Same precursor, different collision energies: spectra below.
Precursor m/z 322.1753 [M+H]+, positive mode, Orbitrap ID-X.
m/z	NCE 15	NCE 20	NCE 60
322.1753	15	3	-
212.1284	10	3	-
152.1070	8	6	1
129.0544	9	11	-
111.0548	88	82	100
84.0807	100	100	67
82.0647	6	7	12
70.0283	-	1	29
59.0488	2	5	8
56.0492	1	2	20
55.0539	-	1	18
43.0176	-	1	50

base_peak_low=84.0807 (C5H10N+); base_peak_high=111.0548 (C5H7N2O+)
Which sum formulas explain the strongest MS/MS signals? 212.1284 C11H18NO3+, 129.0544 C6H9O3+, 111.0548 C5H7N2O+, 84.0807 C5H10N+, 82.0647 C5H8N+, 70.0283 C3H4NO+, 56.0492 C3H6N+, 55.0539 C4H7+
Candidate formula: C16H23N3O4
Propose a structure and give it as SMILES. n1ccc(OC2CCN(C(=O)C(C)(C)OC(C)=O)CC2)nc1C
